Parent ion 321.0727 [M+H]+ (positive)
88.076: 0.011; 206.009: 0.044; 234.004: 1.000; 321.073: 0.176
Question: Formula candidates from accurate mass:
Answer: C15H16N2O2S2 (+0.3 ppm), C12H14F2N2O4S (+3.7 ppm), C9H19Cl2FN4OS (+4.2 ppm), C12H9FN6O4 (-4.7 ppm); 45 CHNOPSFCl formulas within 5 ppm
Question: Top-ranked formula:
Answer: C15H16N2O2S2
Question: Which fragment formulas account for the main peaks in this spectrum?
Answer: 234.004 C11H8NOS2+; 206.009 C10H8NS2+
Question: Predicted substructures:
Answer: amide; thioether; benzene ring; morpholine; thiazole
Question: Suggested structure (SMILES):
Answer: O=C(CSc1nc(-c2ccccc2)cs1)N1CCOCC1
Question: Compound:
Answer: 2-(4-morpholinyl)-2-oxoethyl 4-phenyl-1,3-thiazol-2-yl sulfide
Question: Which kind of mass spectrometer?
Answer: Orbitrap ID-X
Question: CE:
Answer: NCE 20
